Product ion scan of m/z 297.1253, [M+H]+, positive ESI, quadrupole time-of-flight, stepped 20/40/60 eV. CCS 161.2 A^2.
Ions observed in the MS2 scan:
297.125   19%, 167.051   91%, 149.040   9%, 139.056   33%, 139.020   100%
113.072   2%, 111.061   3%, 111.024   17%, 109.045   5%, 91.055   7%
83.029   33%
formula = C14H17FN2O4
smiles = CCOc1c(F)cccc1C(=O)N1CCC(O)(C(N)=O)C1
name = 1-(2-ethoxy-3-fluorobenzoyl)-3-hydroxypyrrolidine-3-carboxamide
